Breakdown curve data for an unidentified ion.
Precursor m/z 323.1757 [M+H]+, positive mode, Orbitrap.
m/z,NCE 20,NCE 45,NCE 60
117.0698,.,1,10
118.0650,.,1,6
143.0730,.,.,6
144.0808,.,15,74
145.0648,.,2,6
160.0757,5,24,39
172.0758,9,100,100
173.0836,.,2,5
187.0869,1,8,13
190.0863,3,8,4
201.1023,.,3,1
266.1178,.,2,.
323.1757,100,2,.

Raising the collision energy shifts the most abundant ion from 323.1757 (C20H23N2O2+) to 172.0758 (C11H10NO+).
Q: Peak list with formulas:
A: 187.0869 C11H11N2O+; 172.0758 C11H10NO+; 160.0757 C10H10NO+; 144.0808 C10H10N+
Q: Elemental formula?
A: C20H22N2O2
Q: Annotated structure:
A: Cc1ccc2[nH]c(CNCCCOc3ccccc3)cc(=O)c2c1
